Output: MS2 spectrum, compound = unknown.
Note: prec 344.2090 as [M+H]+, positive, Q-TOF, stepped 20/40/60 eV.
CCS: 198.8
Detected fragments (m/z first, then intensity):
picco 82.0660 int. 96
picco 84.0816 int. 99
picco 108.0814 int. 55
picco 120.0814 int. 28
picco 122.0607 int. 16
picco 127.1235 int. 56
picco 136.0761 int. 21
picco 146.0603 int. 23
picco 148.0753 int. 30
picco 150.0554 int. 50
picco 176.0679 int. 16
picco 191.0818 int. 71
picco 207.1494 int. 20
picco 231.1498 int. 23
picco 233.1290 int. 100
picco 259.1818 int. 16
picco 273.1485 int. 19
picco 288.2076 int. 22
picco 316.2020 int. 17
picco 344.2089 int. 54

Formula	C18H25N5O2
Smiles	CCCOc1ccccc1NC(=O)c1nnn(C2CCNCC2)c1C
